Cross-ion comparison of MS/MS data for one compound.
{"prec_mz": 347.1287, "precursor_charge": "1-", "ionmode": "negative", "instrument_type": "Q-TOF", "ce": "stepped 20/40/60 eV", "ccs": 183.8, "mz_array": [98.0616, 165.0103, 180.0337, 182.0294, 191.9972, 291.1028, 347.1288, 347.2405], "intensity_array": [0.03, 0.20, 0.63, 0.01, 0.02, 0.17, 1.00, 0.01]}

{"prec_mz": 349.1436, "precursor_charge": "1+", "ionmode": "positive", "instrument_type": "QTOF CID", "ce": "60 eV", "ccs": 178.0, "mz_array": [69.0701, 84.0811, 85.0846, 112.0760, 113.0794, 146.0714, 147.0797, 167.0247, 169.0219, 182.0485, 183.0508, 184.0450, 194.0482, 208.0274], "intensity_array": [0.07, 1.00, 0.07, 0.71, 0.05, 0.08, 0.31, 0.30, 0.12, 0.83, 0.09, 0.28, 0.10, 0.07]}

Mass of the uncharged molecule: 348.1360 from 347.1287 as [M-H]-; 348.1363 from 349.1436 as [M+H]+.
{"formula": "C17H21ClN4O2", "fragments": "from the [M-H]- precursor, 291.1028 C14H16ClN4O-; 180.0337 C8H7ClN3-; 98.0616 C5H8NO-", "smiles": "CCC(=O)N1CCCC(C(=O)Nc2nc3cccc(Cl)c3n2C)C1"}
